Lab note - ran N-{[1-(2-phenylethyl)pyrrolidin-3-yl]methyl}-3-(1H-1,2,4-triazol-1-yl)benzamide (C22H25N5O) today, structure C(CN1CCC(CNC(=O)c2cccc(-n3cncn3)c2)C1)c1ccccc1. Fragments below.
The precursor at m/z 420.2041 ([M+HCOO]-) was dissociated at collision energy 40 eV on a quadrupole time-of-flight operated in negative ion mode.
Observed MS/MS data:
[68.0251,6]
[117.0452,3]
[144.0570,100]
[270.1359,32]
[374.1989,9]
Collision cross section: 206.5
